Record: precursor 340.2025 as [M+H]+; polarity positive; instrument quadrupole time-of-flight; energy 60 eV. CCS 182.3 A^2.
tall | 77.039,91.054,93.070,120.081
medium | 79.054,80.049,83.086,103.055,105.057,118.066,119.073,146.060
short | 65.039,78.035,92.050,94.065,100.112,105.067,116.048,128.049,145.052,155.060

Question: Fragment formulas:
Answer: 120.081 C8H10N+, 103.055 C8H7+, 93.070 C7H9+, 91.054 C7H7+, 77.039 C6H5+
Question: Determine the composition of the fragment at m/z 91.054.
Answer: C7H7+
Question: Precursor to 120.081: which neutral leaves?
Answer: C12H16N2O2
Question: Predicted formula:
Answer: C20H25N3O2
Question: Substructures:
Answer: urea, benzene ring, pyridine
Question: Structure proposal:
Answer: O=C(NCc1ccc(Cn2ccccc2=O)cc1)NCC1CCCC1
Question: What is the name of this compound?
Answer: 3-(cyclopentylmethyl)-1-({4-[(2-oxo-1,2-dihydropyridin-1-yl)methyl]phenyl}methyl)urea
